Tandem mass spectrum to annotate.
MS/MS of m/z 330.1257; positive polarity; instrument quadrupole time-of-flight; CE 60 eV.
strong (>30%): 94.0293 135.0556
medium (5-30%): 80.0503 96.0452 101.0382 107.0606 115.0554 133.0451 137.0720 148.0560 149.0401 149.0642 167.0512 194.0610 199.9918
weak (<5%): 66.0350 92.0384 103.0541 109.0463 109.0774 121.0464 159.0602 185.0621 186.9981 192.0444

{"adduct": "[M+H]+", "formula": "C17H16FN3O3", "smiles": "Cc1ncc(C(=O)N2CCc3cc(F)c(C(=O)O)cc3C2)c(C)n1", "name": "2-(2,4-dimethylpyrimidine-5-carbonyl)-6-fluoro-1,2,3,4-tetrahydroisoquinoline-7-carboxylic acid"}
